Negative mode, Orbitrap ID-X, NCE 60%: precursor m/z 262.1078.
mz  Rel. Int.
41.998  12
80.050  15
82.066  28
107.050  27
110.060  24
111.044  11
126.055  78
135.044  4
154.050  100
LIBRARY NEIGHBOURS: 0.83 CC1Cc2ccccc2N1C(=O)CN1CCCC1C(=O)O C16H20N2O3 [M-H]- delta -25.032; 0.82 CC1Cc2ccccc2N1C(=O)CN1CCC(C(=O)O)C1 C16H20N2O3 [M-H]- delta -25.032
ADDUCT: [M-H]-
CANDIDATE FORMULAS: C9H18ClN5O2 (+0.7 ppm), C12H19F2NOS (-1.8 ppm), C9H17F4NO3 (+2.4 ppm), C15H18FNS (+2.6 ppm), C14H17NO4 (-2.6 ppm); 8 CHNOPSFCl formulas within 5 ppm
FORMULA: C14H17NO4
DIAGNOSTIC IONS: 41.998 = cyanate
RDBE: 7
SMILES: O=C(O)C1CCCCN1C(=O)OCc1ccccc1
NAME: (S)-1-N-Cbz-Pipecolinic acid
